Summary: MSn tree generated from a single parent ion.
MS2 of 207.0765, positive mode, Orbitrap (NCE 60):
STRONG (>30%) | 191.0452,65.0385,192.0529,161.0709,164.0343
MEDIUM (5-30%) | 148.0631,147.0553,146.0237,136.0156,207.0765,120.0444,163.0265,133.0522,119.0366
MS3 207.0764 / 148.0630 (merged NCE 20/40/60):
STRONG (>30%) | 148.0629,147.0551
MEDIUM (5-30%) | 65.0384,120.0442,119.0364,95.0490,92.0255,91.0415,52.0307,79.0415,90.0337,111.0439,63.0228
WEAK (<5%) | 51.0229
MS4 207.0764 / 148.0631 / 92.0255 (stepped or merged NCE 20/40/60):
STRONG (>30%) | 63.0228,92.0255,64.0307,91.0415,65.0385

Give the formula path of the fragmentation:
C10H11N2O3+, minus C2H3O2 gives C8H8N2O+, minus C2H4N2 gives C6H4O+
1. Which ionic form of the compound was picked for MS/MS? [M+H]+
2. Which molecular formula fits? C10H10N2O3
3. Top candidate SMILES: CN(C)c1nc2cc(C(=O)O)ccc2o1
